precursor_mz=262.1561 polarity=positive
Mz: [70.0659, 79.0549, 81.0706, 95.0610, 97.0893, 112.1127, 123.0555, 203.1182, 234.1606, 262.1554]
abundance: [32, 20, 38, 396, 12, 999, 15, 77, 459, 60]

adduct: [M+H-CH3OH]+
formula: C15H23N3O3
fragments: 234.1606 C13H20N3O+, 203.1182 C12H15N2O+, 112.1127 C7H14N+, 95.0610 C5H7N2+, 81.0706 C6H9+, 70.0659 C4H8N+
smiles: COC(=O)C1(N(C)C(=O)Cc2cc(C)[nH]n2)CCCCC1
instrument: Bruker timsTOF Pro 2
collision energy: stepped 20/40/60 eV
